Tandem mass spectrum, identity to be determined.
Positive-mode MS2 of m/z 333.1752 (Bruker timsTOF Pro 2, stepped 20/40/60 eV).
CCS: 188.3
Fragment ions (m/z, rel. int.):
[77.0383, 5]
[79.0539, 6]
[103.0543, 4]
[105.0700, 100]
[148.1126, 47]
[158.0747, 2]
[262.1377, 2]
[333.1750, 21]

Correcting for [M+H]+, the parent compound comes out at 333.1752 - 1.0073 = 332.1679 Da.
Formula: C17H24N4OS, +2.5 ppm, RDBE 8 (one of 36 candidates at 10 ppm).
Diagnostic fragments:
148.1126 C10H14N+, loss of C7H11N3OS
105.0700 C8H9+, loss of C9H16N4OS
103.0543 C8H7+, loss of C9H18N4OS
79.0539 C6H7+, loss of C11H18N4OS
77.0383 C6H5+, loss of C11H20N4OS; phenyl
Q: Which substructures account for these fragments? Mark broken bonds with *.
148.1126 *CN(C)Cc1cccc(C)c1
105.0700 *Cc1cccc(C)c1
103.0543 *Cc1cccc(C)c1
79.0539 *c1cccc(*)c1
Compound: 2-{methyl[(3-methylphenyl)methyl]amino}-N-[5-(2-methylpropyl)-1,3,4-thiadiazol-2-yl]acetamide. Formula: C17H24N4OS. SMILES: Cc1cccc(CN(C)CC(=O)Nc2nnc(CC(C)C)s2)c1.
